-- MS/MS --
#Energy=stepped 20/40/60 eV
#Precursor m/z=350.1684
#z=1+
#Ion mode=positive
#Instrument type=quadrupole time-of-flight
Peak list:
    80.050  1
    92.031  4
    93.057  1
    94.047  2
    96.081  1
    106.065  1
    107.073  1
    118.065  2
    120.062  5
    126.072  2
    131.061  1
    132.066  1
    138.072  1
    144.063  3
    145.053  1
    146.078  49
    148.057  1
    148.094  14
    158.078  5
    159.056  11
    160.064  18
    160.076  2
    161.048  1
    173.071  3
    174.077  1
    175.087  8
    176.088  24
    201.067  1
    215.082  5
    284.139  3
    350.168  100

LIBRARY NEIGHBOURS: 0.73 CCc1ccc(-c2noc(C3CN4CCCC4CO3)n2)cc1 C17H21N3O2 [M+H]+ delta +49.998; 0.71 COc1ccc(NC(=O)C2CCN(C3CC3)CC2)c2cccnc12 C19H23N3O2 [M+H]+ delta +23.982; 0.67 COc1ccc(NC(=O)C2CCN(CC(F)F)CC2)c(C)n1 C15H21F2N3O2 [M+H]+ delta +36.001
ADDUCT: [M+H]+
CANDIDATE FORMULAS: C12H27Cl2F2N5 (-0.1 ppm), C18H21F2N3O2 (+2.7 ppm), C15H25ClF5N (+4.5 ppm), C11H26F2N3O5P (+9.5 ppm), C10H23N9O3S (-9.5 ppm); 50 CHNOPSFCl formulas within 10 ppm
FORMULA: C18H21F2N3O2
SMILES: COc1ccc(NC(=O)C2CCN(CC(F)F)CC2)c2cccnc12
